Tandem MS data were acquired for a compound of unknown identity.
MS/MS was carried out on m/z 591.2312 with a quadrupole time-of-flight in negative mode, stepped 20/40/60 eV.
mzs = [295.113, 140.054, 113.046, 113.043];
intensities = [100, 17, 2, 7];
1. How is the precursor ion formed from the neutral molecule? [2M-H]-
2. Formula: C14H20N2O3S
3. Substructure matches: carboxylic acid, amide, piperidine, thiazole
4. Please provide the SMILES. CC(C)(C)c1ncsc1C(=O)N1CCC(C(=O)O)CC1
